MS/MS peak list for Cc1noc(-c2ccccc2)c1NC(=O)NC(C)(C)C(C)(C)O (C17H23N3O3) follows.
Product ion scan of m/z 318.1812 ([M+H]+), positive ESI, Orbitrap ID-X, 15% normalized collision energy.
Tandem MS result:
100.112;14%,134.060;5%,218.092;7%,300.171;100%,318.181;5%
